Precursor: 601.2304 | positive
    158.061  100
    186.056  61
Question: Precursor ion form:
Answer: [2M+H]+
Question: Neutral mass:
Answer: 300.1110
Question: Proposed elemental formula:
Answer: C16H16N2O4
Question: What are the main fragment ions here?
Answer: 186.056 C11H8NO2+; 158.061 C10H8NO+
Question: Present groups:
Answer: carboxylic acid, amide, benzene ring, pyridine
Question: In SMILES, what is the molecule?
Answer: Cc1c(C(=O)NC2CC(C(=O)O)C2)[nH]c(=O)c2ccccc12
Question: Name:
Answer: (1r,3r)-3-(4-methyl-1-oxo-1,2-dihydroisoquinoline-3-amido)cyclobutane-1-carboxylic acid
Question: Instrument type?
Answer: Bruker timsTOF Pro 2
Question: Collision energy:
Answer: 60 eV
Question: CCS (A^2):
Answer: 244.2
